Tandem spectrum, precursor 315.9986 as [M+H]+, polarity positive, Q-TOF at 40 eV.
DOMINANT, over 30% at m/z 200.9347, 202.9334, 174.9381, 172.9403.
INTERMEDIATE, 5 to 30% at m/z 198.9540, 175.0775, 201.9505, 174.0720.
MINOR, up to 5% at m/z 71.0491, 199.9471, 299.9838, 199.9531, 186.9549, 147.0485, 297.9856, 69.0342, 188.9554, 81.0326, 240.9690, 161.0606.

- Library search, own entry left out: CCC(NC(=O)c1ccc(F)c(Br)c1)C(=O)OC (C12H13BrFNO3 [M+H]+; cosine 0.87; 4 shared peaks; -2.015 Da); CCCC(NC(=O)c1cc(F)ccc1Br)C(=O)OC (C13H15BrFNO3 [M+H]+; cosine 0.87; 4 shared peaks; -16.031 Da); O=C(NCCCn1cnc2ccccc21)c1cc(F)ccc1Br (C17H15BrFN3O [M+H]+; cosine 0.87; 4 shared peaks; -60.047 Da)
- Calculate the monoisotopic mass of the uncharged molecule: 314.9906
- What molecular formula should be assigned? C12H11BrFNO3
- Which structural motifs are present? carboxylic acid, amide, benzene ring, aryl fluoride, aryl bromide
- Can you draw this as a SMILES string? O=C(NC1CC(C(=O)O)C1)c1cc(F)cc(Br)c1
